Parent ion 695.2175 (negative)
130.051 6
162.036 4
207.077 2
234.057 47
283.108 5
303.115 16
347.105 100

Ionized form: [2M-H]-
State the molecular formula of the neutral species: C17H17FN2O5
What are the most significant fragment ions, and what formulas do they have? 347.105 C17H16FN2O5-; 303.115 C16H16FN2O3-; 130.051 C5H8NO3-
Output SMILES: O=C(O)C1COCCN1C(=O)CCc1ncc(-c2ccccc2F)o1
Instrument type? Bruker timsTOF Pro 2
CE: stepped 20/40/60 eV
CCS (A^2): 242.2
